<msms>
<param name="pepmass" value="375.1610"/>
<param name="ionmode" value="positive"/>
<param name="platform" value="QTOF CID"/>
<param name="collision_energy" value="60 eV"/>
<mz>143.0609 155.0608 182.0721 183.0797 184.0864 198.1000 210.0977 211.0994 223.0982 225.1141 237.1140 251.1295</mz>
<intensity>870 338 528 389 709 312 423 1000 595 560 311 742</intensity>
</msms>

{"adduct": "[M+H]+", "formula": "C17H22N6O2S", "smiles": "Cc1cc2nc(N3CCC(NS(=O)(=O)NC)CC3)c3ccccc3n2n1"}
